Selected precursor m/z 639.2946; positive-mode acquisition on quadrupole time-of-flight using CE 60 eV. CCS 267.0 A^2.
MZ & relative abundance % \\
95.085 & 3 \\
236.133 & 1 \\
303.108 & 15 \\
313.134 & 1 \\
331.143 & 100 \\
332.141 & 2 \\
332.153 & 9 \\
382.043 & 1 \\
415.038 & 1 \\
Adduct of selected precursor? [2M+Na]+. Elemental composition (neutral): C19H20N2O2. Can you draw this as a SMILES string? C1CCC1c1ccc(C(=O)NCC(=O)Nc2ccccc2)cc1.
